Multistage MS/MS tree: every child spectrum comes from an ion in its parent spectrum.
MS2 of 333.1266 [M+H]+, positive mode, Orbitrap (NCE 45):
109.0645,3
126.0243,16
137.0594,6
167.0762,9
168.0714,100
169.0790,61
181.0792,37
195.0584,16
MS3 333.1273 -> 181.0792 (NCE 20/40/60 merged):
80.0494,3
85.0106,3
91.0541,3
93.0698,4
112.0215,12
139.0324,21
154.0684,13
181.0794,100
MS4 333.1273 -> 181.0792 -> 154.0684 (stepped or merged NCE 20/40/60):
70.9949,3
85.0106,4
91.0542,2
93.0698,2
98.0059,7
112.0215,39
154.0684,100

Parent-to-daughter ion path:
C17H21N2O3S+ -(C8H8O3)-> C9H13N2S+ -(CHN)-> C8H12NS+
1. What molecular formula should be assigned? C17H20N2O3S
2. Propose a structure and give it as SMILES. C(Oc1ccc(OC)cc1)C(=O)Nc1nc2c(s1)CC(C)CC2
